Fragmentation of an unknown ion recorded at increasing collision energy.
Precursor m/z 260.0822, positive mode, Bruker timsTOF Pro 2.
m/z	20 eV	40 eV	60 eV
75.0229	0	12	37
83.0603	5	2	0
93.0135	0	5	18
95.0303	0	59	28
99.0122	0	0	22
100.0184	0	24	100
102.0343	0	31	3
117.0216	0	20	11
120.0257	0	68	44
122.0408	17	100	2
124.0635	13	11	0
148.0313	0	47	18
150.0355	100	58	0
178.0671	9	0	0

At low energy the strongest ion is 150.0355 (C8H5FNO+), but at high energy 100.0184 (C7H2N+) outgrows it.
adduct: [M+H]+
formula: C13H10FN3O2
smiles: N#Cc1ccc(OCc2nc(C3CC3)no2)c(F)c1
